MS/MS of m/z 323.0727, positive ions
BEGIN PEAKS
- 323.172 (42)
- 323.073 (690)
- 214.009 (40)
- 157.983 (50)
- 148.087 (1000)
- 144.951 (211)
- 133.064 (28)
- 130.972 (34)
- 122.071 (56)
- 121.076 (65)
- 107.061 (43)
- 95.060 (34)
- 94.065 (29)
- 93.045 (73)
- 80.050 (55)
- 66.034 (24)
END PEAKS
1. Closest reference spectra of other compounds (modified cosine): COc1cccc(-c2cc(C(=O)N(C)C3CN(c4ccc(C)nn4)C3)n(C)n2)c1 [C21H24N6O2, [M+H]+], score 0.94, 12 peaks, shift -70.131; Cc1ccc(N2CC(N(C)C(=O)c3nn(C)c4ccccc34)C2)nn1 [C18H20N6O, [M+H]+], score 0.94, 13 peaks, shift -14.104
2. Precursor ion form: [M+H]+
3. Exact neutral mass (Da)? 322.0655
4. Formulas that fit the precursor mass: C14H15ClN4OS (-0.3 ppm), C12H8F6N4 (+0.3 ppm), C10H16FN4O3PS (-3.3 ppm), C13H19ClO5S (+3.9 ppm), C8H19FN2O6S2 (-4.4 ppm); 45 CHNOPSFCl formulas within 5 ppm
5. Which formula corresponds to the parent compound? C14H15ClN4OS
6. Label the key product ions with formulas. 148.087 C8H10N3+, 144.951 C5H2ClOS+, 122.071 C6H8N3+, 121.076 C7H9N2+, 93.045 C5H5N2+
7. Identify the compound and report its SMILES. Cc1ccc(N2CC(N(C)C(=O)c3ccc(Cl)s3)C2)nn1
8. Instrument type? Orbitrap ID-X
9. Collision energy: merged NCE 20/30/60
